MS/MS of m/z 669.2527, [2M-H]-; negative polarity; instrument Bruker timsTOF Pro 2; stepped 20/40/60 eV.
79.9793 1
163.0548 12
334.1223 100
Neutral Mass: 335.1304
Formula: C16H21N3O3S
Precursor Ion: C32H41N6O6S2-
Fragments: 163.0548 C5H11N2O2S-
Groups: amide, sulfonamide, benzene ring, indole, piperidine
Smiles: NS(=O)(=O)C1CCCN(C(=O)CCc2ccc3[nH]ccc3c2)C1
